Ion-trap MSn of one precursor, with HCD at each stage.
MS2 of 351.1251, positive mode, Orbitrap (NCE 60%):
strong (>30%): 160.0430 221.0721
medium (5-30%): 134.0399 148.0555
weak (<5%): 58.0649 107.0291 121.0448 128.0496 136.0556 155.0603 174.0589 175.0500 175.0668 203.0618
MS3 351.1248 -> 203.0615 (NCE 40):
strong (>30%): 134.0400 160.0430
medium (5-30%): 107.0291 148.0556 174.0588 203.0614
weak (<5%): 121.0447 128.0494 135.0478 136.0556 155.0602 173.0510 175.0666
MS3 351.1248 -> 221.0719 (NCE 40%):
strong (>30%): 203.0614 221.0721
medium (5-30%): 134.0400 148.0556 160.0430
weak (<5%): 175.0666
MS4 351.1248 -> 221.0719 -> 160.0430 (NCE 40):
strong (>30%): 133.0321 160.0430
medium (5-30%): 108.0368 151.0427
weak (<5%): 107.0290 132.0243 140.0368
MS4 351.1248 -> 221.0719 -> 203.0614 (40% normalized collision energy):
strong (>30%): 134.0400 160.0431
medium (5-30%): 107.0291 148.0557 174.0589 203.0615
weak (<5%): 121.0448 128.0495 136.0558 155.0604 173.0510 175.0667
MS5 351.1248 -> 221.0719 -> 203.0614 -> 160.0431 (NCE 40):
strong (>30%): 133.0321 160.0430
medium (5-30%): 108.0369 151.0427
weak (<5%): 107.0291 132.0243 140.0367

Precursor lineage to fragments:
C19H16FN4O2+ -(C8H8N2O)-> C11H8FN2O+
{"adduct": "[M+H]+", "formula": "C19H15FN4O2", "smiles": "c12ccc(NC(=O)c3cc(C)n(-c4ccc(F)cc4)n3)cc1C(=O)NC2"}
